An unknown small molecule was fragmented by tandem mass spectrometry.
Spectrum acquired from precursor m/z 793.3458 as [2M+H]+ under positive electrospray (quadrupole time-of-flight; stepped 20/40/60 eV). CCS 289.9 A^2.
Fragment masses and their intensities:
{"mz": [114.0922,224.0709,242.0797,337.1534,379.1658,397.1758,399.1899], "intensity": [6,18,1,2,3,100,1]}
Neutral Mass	396.1685
Precursor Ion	C44H49N4O10+
Fragments	397.1758 C22H25N2O5+; 379.1658 C22H23N2O4+; 224.0709 C14H10NO2+; 114.0922 C6H12NO+
Formula	C22H24N2O5
Rdbe	12
Groups	carboxylic acid; amide; benzene ring
Name	3-{N-[(oxolan-2-yl)methyl]-1-[4-(phenylcarbamoyl)phenyl]formamido}propanoic acid
Smiles	O=C(O)CCN(CC1CCCO1)C(=O)c1ccc(C(=O)Nc2ccccc2)cc1
